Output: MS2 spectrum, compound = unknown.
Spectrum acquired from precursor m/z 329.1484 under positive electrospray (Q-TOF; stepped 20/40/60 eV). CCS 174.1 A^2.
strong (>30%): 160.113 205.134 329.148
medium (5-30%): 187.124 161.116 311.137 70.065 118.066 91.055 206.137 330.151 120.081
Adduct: [M+H]+
So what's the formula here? C16H19F3N2O2
Inferred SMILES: C(=O)(CCC(F)(F)F)NC1CCCN(c2ccc(C)cc2)C1=O
